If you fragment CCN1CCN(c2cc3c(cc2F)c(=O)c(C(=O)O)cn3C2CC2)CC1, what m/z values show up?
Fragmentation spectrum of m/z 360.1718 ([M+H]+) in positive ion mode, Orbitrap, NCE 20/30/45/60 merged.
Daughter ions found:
High (30-100%):
245.1086 [C14H14FN2O+]; 316.1823 [C18H23FN3O+]; 360.1718 [C19H23FN3O3+]
Mid (5-30%):
44.0494 [C2H6N+]; 72.0806 [C4H10N+]; 84.0806 [C5H10N+]; 203.0616 [C11H8FN2O+]; 204.0694 [C11H9FN2O+]
